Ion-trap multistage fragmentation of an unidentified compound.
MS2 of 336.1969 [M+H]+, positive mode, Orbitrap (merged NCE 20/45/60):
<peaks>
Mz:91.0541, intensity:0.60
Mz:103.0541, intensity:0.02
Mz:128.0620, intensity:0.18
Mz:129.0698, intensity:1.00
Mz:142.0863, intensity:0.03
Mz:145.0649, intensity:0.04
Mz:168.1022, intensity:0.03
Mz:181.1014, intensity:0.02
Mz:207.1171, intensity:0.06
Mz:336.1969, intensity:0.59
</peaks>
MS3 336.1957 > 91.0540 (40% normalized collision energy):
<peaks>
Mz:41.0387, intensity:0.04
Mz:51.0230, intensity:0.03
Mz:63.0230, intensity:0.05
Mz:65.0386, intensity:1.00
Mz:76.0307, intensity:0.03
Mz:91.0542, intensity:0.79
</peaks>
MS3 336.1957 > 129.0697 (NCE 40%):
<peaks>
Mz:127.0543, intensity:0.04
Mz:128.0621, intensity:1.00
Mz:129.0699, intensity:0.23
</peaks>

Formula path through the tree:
C22H26NO2+ -(C15H19NO2)-> C7H7+
C22H26NO2+ -(C12H17NO2)-> C10H9+
- Suggest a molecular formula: C22H25NO2
- Which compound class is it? Diphenylmethanes
- Give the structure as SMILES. O=C(O)C1CCCN(CCC=C(c2ccccc2)c2ccccc2)C1
